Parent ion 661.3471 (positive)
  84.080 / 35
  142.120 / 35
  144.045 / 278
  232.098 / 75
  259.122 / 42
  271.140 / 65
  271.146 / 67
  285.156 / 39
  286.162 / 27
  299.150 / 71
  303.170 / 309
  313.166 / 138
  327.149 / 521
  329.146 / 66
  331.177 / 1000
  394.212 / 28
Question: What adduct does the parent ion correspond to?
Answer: [2M+H]+
Question: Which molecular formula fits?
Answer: C17H22N4O3
Question: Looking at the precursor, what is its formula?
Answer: C34H45N8O6+
Question: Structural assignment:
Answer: c1(C(=O)N2CC(COC)OC(C)(C)C2)cccc(-n2ccnn2)c1
Question: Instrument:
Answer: Bruker timsTOF Pro 2
Question: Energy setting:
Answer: 40 eV
Question: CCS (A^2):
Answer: 256.7
